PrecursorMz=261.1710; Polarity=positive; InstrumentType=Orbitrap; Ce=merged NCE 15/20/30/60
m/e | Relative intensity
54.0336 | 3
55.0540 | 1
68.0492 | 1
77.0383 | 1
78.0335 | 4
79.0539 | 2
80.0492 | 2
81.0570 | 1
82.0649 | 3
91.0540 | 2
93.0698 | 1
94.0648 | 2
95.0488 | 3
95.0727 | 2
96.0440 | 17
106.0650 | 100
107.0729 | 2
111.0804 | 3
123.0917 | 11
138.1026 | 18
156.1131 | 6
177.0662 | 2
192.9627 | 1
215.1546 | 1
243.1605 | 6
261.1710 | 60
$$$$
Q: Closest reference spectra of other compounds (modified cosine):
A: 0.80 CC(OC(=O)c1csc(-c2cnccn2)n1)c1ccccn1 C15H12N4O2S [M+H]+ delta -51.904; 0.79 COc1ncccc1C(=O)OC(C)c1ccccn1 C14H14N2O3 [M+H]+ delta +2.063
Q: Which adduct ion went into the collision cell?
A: [M+H]+
Q: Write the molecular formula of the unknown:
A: C14H20N4O
Q: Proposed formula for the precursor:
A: C14H21N4O+
Q: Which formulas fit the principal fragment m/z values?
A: 243.1605 C14H19N4+, 156.1131 C7H14N3O+, 138.1026 C7H12N3+, 123.0917 C7H11N2+, 106.0650 C7H8N+, 78.0335 C5H4N+
Q: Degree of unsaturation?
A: 7
Q: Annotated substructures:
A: alcohol, pyridine
Q: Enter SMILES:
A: CC(C)C(O)Cc1cn(C(C)c2ccccn2)nn1
